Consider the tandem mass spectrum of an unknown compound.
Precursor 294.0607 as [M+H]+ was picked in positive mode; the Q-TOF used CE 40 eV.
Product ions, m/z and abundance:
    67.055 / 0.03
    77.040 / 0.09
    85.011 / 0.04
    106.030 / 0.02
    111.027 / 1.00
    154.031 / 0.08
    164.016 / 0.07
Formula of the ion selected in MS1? C14H13FNO3S+
Which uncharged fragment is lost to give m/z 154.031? C7H8OS
Candidate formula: C14H12FNO3S
Q: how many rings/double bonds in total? 9
Q: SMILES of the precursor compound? CC(C(=O)Nc1cc(C(=O)O)ccc1F)c1ccsc1
